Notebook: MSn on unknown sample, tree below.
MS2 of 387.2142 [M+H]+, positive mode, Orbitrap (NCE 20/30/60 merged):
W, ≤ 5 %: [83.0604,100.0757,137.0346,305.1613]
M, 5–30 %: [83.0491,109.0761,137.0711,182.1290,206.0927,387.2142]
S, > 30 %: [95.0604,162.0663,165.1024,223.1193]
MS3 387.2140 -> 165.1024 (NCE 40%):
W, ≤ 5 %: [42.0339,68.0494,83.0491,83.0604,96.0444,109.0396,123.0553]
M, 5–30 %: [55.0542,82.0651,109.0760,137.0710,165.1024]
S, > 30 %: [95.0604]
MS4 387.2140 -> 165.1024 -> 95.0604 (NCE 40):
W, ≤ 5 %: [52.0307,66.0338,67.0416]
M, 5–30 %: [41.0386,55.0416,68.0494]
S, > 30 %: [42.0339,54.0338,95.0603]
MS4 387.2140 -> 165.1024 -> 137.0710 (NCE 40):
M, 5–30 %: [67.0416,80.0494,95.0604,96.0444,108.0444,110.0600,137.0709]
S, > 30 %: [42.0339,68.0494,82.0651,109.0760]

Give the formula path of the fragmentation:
C19H27N6O3+ -(C10H14N4O2)-> C9H13N2O+ -(C4H6O)-> C5H7N2+
C19H27N6O3+ -(C10H14N4O2)-> C9H13N2O+ -(C2H4)-> C7H9N2O+
Formula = C19H26N6O3
Smiles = Cn1cc(C2OCCCC2NC(=O)Nc2ccc(N3CCOCC3)nc2)cn1
